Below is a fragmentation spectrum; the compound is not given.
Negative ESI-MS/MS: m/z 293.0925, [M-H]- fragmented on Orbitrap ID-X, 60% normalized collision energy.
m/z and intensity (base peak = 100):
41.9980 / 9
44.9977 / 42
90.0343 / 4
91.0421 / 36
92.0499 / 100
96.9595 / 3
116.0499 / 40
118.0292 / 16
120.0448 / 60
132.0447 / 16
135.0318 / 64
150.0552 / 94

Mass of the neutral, [M-H]- basis: 293.0925 + 1.0073 = 294.0998 Da
Candidates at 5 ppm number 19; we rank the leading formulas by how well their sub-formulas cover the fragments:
C11H15N6O2P +1.2 ppm, 99%
C12H14F4N2O2 +2.2 ppm, 99%
C17H14N2O3 -2.3 ppm, 99%
C8H16FN6O3P -2.6 ppm, 99%
C10H11FN8O2 +3.0 ppm, 99%
Candidate C17H14N2O3 preferred (-2.3 ppm, RDBE 12); candidates such as C11H15N6O2P achieve the same coverage only with more heteroatom kinds.
Here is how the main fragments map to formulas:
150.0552 C8H8NO2-, loss of C9H5NO
135.0318 C7H5NO2-, loss of C10H8NO
120.0448 C7H6NO-, loss of C10H7NO2
92.0499 C6H6N-, loss of C11H7NO3
44.9977 CHO2-, loss of C16H12N2O
Annotated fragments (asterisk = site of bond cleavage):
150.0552 *Nc1ccccc1C(=O)OC
135.0318 *Nc1ccccc1C(=O)O*
92.0499 *Nc1ccccc1*
Compound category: Benzenoids > Benzene and substituted derivatives
Verdict: Cephalandole B, formula C17H14N2O3, SMILES COC(=O)c1ccccc1NC(=O)c1c[nH]c2ccccc12.
